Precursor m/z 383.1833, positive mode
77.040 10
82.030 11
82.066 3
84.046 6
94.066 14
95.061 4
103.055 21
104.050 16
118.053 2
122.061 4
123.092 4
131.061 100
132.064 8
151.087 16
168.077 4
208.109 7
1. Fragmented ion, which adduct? [M+H]+
2. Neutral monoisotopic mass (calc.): 382.1753
3. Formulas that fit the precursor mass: C19H22N6O3 (+1.8 ppm), C15H30N2O7S (-3.5 ppm), C13H24F2N6O5 (-4.2 ppm), C14H28FN4O5P (-5.5 ppm), C24H30S2 (-7.5 ppm); 82 CHNOPSFCl formulas within 10 ppm
4. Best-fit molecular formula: C19H22N6O3
5. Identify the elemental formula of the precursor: C19H23N6O3+
6. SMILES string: Cn1c(N2CCC(NC(=O)Cn3ncc4ccccc43)C2)cc(=O)n(C)c1=O
7. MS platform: Bruker timsTOF Pro 2
8. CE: 60 eV
9. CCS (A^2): 186.0
